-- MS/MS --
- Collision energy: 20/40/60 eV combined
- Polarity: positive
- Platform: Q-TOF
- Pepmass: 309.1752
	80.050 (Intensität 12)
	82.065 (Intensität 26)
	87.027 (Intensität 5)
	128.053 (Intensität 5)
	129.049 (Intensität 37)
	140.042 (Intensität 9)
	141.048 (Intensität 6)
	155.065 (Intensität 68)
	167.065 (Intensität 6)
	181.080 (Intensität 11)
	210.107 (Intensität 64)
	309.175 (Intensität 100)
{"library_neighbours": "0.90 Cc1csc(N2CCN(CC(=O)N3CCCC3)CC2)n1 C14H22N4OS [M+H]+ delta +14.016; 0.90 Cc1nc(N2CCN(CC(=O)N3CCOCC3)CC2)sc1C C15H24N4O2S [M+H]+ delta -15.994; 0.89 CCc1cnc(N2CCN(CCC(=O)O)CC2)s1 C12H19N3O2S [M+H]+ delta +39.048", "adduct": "[M+H]+", "formula": "C15H24N4OS", "name": "2-[4-(5-ethyl-1,3-thiazol-2-yl)piperazin-1-yl]-1-(pyrrolidin-1-yl)ethan-1-one", "smiles": "CCc1cnc(N2CCN(CC(=O)N3CCCC3)CC2)s1"}
